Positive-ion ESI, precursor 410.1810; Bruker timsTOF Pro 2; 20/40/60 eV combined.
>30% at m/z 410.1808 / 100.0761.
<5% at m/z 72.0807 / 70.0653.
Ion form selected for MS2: [M+H]+. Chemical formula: C19H22F3N5O2. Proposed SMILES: O=C(CN1CCOCC1)N1CCN(c2nc(C(F)(F)F)nc3ccccc23)CC1.
